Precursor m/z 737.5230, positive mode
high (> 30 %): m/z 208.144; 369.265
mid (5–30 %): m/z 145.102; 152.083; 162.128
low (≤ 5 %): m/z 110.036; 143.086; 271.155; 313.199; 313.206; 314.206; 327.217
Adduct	[2M+H]+
Neutral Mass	368.2576
Formula	C22H32N4O
Smiles	Cc1ccc(CC2CN(C(=O)Nc3cnn(CC(C)C)c3C(C)C)C2)cc1
Instrument	Bruker timsTOF Pro 2
Collision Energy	60 eV
Ccs	290.9
